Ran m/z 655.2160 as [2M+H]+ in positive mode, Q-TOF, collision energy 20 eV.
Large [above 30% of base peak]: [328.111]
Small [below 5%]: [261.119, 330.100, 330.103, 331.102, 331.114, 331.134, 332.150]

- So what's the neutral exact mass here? 327.1041
- Molecular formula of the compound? C17H17N3O2S
- Identify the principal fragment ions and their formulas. 328.111 C17H18N3O2S+
